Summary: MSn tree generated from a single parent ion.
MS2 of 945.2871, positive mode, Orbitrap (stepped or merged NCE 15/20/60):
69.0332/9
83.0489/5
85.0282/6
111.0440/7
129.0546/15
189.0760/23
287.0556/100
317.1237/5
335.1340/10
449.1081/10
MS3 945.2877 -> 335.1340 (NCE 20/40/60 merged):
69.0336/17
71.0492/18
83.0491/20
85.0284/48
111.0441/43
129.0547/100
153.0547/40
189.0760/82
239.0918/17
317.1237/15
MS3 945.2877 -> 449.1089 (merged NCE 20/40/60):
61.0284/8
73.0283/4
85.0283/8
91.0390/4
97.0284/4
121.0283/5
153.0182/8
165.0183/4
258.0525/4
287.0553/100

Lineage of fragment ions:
C41H53O25+ -(C20H32O14)-> C21H21O11+
- Give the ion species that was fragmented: [M+H]+
- Molecular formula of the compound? C41H52O25
- Write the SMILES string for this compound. CC(=O)OC1C(C)OC(OC2C(Oc3c(-c4ccc(O)cc4)oc4cc(OC5OC(CO)C(O)C(O)C5O)cc(O)c4c3=O)OC(COC3OC(C)C(O)C(O)C3O)C(O)C2O)C(O)C1O
